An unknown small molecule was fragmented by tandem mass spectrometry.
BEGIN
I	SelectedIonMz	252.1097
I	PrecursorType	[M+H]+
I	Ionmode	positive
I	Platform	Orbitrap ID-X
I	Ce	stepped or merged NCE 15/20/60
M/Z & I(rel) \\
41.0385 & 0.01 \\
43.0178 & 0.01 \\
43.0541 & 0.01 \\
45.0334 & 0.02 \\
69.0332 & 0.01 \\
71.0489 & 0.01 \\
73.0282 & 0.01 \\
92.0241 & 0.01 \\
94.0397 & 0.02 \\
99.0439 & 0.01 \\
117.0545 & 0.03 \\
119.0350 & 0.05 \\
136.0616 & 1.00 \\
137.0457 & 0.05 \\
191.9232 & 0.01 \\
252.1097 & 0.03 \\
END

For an [M+H]+ ion, the uncharged species has mass 252.1097 - 1.0073 = 251.1024 Da.
Candidates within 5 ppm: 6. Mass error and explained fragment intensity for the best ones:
C7H14FN5O4 -2.2 ppm, 8%
C10H13N5O3 +2.3 ppm, 99%
C10H21NO2S2 +4.2 ppm, 10%
C8H18N3O4P -4.3 ppm, 8%
The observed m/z 136.0616 matches C5H6N5+, which is contained in C10H13N5O3 and absent from C10H21NO2S2.
In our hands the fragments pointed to C10H13N5O3: +2.3 ppm, RDBE 7.
Fragment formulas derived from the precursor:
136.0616 C5H6N5+, loss of C5H8O3; protonated adenine
119.0350 C5H3N4+, loss of C5H11NO3
Fragment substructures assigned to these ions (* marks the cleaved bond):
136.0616 *n1cnc2c(N)ncnc21
119.0350 *c1ncnc2c1ncn2*
Compound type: Purine 2-deoxyribonucleosides
Detected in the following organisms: Homo sapiens, Escherichia coli, Ctenodiscus crispatus
The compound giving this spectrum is 2'-deoxyadenosine, C10H13N5O3, SMILES Nc1ncnc2c1ncn2C1CC(O)C(CO)O1.
